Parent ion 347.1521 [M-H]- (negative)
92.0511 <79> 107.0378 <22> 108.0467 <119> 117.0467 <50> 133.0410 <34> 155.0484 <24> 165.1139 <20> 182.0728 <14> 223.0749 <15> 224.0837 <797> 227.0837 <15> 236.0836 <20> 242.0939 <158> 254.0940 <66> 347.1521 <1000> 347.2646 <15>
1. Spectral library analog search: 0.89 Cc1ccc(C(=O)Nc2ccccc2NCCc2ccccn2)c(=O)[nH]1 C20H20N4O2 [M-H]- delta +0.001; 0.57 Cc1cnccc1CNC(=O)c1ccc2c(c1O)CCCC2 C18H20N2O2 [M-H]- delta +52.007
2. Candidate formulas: C20H20N4O2 (+2.2 ppm), C11H26ClFN4O5 (+5.2 ppm), C16H26ClFN2O3 (-6.4 ppm), C13H17FN10O (+6.6 ppm), C12H27F2N2O5P (-9.2 ppm); 63 CHNOPSFCl formulas within 10 ppm
3. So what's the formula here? C20H20N4O2
4. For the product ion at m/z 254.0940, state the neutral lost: C6H7N
5. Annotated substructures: amide; aniline nitrogen; benzene ring; pyridine
6. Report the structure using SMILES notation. Cc1cc(=O)c(C(=O)Nc2ccccc2NCCc2ccccn2)c[nH]1
7. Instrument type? Bruker timsTOF Pro 2
8. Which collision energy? 20/40/60 eV combined
9. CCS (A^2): 182.2
